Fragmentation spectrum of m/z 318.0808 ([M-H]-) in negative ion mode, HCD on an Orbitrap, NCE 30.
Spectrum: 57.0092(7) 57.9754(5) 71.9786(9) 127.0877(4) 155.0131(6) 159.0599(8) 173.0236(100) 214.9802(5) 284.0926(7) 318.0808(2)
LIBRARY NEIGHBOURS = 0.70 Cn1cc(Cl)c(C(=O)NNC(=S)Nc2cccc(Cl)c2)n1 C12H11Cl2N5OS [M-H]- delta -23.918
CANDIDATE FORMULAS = C11H20F3NO2S2 (-2.1 ppm), C13H18FNO5S (-2.8 ppm), C11H24Cl2NO3P (+3.1 ppm), C11H18ClN5O2S (+3.5 ppm), C11H12F3N5O3 (-3.6 ppm); 29 CHNOPSFCl formulas within 5 ppm
FORMULA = C11H18ClN5O2S
PRECURSOR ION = C11H17ClN5O2S-
SMILES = CCOCCCNC(=S)NNC(=O)c1nn(C)cc1Cl
